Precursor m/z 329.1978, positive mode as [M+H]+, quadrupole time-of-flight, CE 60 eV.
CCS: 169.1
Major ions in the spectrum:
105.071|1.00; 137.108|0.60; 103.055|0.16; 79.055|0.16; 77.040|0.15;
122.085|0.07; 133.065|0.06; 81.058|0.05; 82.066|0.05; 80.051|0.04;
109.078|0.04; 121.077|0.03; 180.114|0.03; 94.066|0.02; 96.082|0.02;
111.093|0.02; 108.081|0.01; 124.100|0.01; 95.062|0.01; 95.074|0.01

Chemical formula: C18H24N4O2
Putative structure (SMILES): Cc1nn(C)c(C)c1CCNC(=O)NC1c2ccccc2OC1C
